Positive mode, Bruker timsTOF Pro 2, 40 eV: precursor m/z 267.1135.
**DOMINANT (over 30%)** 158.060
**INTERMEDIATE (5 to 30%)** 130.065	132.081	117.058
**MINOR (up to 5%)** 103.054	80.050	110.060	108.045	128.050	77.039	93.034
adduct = [M+H]+
precursor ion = C16H15N2O2+
fragments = 158.060 C10H8NO+; 132.081 C9H10N+; 130.065 C9H8N+
formula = C16H14N2O2
rdbe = 11
smiles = Cc1[nH]c2ccccc2c1C(=O)Nc1ccccc1O
